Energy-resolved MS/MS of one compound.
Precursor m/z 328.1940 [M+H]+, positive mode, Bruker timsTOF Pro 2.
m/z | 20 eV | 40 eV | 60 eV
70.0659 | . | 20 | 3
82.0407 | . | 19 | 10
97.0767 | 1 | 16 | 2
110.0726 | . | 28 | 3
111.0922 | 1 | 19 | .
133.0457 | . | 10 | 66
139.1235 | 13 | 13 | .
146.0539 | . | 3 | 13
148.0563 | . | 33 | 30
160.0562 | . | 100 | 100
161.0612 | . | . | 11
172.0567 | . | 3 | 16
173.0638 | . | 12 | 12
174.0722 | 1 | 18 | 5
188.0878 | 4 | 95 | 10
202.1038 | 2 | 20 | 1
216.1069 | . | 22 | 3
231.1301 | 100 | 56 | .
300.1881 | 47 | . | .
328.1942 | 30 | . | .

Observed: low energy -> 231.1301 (C14H16FN2+) base peak; high energy -> 160.0562 (C10H7FN+) base peak.
Q: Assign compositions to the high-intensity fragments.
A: 231.1301 C14H16FN2+; 216.1069 C13H13FN2+; 202.1038 C13H13FN+; 188.0878 C12H11FN+; 174.0722 C11H9FN+; 173.0638 C11H8FN+; 172.0567 C11H7FN+; 160.0562 C10H7FN+
Q: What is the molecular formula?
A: C18H22FN5
Q: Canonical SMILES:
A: CCn1nncc1CN1CCC(c2c[nH]c3ccc(F)cc23)CC1
